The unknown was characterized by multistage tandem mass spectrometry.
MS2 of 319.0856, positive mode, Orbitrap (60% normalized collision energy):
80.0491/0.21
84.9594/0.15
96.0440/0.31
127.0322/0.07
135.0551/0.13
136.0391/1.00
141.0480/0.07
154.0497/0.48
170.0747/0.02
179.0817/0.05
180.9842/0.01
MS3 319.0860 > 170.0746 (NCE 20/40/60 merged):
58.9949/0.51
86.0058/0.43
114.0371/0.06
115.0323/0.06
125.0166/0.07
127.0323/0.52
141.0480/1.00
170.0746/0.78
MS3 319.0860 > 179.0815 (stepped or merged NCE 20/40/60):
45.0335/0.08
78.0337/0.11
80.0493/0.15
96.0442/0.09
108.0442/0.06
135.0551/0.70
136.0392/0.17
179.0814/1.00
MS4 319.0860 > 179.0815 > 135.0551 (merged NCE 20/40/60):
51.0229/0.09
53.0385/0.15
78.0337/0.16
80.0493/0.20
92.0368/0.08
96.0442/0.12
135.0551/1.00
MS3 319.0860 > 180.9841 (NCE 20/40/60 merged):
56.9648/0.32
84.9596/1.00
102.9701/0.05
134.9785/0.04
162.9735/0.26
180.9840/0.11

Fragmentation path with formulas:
C14H15N4O3S+ -(C5H4N2OS)-> C9H11N2O2+ -(C2H4O)-> C7H7N2O+
So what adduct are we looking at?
[M+H]+
Which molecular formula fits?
C14H14N4O3S
Can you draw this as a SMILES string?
COc1ncccc1C(=O)N1CCN(c2nccs2)C(=O)C1
So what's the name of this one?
4-(2-methoxypyridine-3-carbonyl)-1-(1,3-thiazol-2-yl)piperazin-2-one
